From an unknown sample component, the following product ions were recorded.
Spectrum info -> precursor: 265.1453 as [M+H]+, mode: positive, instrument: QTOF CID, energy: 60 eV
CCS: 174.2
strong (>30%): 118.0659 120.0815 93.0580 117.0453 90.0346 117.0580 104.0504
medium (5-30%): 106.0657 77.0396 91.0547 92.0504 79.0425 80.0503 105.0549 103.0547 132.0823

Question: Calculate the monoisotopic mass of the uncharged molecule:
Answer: 264.1375
Question: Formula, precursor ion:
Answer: C16H17N4+
Question: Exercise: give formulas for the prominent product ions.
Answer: 120.0815 C8H10N+; 118.0659 C8H8N+; 93.0580 C6H7N+
Question: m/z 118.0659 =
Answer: C8H8N+
Question: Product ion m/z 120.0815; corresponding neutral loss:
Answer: C8H7N3
Question: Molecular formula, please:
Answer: C16H16N4
Question: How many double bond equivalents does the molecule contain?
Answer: 11
Question: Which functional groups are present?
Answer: aniline nitrogen, nitrile, pyridine, pyrrolidine
Question: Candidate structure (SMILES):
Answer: Cc1nc(N2CCC(c3ccncc3)C2)ccc1C#N
